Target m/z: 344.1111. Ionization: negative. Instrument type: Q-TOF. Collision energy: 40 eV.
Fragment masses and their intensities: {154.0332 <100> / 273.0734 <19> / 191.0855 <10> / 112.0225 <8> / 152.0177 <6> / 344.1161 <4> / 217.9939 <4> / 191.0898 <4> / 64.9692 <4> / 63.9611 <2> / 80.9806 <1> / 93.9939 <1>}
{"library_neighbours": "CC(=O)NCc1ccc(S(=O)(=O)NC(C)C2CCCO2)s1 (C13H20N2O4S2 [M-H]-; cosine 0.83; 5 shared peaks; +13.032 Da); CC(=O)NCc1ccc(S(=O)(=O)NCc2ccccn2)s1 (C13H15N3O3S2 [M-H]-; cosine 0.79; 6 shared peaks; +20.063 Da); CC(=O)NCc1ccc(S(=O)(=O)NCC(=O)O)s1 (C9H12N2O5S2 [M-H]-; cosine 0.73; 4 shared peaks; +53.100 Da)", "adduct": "[M-H]-", "candidate_formulas": "C14H23N3O3S2 (+0.8 ppm), C11H24NO9P (-1.4 ppm), C14H18ClF2N5O (+4.6 ppm); 68 CHNOPSFCl formulas within 10 ppm", "formula": "C14H23N3O3S2", "fragments": "273.0734 C11H17N2O2S2-, 191.0855 C7H15N2O2S-, 154.0332 C7H8NOS-, 152.0177 C7H6NOS-, 112.0225 C5H6NS-", "rdbe": "5", "smiles": "C1CCC(CNS(=O)(=O)c2ccc(CNC(C)=O)s2)N1CC", "name": "N-[(5-{[(1-ethylpyrrolidin-2-yl)methyl]sulfamoyl}thiophen-2-yl)methyl]acetamide"}
